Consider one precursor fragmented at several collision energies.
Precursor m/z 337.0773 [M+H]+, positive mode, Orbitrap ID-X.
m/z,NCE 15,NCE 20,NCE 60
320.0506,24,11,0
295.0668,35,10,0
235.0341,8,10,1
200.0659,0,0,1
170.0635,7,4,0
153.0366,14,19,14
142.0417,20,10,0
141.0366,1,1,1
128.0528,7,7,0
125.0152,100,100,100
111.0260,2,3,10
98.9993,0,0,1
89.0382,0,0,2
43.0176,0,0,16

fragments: 320.0506 C16H15ClNO2S+, 295.0668 C14H16ClN2OS+, 153.0366 C8H9OS+, 142.0417 C7H9ClN+, 125.0152 C7H6Cl+, 111.0260 C6H7S+, 43.0176 C2H3O+
formula: C16H17ClN2O2S
smiles: CC(=O)c1ccc(CCNC(=O)NCc2ccc(Cl)cc2)s1
